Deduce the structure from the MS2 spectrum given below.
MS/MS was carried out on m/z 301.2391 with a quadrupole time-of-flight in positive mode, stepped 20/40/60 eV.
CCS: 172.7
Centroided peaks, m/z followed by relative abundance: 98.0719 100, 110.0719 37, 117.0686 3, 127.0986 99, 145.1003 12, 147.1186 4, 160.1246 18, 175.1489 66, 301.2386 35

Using [M+H]+, the arithmetic 301.2391 - 1.0073 gives 300.2318 Da for M.
Entry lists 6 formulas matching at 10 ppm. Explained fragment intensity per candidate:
C18H28N4 +1.4 ppm, 99%
C15H29FN4O -2.4 ppm, 76%
C17H32O4 +5.9 ppm, 40%
C15H32N4S -9.8 ppm, 70%
The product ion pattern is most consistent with C18H28N4 (mass error +1.4 ppm, RDBE 7).
Annotated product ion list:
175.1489 C13H19+, loss of C5H10N4
160.1246 C12H16+, loss of C6H13N4
127.0986 C5H11N4+, loss of C13H18
117.0686 C9H9+, loss of C9H20N4
110.0719 C5H8N3+, loss of C13H21N
98.0719 C4H8N3+, loss of C14H21N
Proposed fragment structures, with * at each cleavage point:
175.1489 *C(C)(C)c1ccc(C(C)(C)C)cc1
127.0986 *NCc1nnc(C)n1C
110.0719 *Cc1nnc(C)n1C
98.0719 *c1nnc(C)n1C
Annotation: c1(C(C)(C)C)ccc(C(C)(C)NCc2nnc(C)n2C)cc1, C18H28N4
